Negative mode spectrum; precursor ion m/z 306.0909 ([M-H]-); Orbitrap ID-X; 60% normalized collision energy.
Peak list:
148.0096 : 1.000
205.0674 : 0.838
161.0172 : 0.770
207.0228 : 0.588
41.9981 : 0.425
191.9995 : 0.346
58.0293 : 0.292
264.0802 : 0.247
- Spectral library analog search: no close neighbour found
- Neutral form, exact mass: 307.0991
- Elemental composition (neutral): C14H17N3O3S
- Which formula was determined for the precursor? C14H16N3O3S-
- For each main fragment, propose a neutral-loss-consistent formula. 205.0674 C10H11N3S-, 161.0172 C8H5N2S-, 148.0096 C7H4N2S-
- Which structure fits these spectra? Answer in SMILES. COC(=O)c1cnc(NCCCNC(C)=O)c2ccsc12
